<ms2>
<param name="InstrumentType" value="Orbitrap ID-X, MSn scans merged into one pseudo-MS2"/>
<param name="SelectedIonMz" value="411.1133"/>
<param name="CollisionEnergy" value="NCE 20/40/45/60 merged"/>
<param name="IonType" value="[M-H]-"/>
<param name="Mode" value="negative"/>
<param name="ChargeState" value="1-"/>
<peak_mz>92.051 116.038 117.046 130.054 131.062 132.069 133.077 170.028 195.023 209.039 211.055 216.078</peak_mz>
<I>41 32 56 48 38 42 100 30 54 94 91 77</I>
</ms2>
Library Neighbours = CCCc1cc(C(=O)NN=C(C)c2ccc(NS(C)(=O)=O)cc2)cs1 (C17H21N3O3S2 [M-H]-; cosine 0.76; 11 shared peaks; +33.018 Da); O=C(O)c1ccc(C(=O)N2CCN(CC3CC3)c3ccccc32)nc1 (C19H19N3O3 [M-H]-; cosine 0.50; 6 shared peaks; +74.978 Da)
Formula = C20H20N4O4S
Precursor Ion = C20H19N4O4S-
Fragments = 211.055 C9H11N2O2S-, 209.039 C9H9N2O2S-, 195.023 C8H7N2O2S-, 133.077 C8H9N2-, 130.054 C8H6N2-
Groups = amide, aniline nitrogen, sulfonamide, benzene ring
Smiles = c1(NS(C)(=O)=O)ccc(C(C)=NNC(=O)c2c(-c3ccccc3)noc2C)cc1
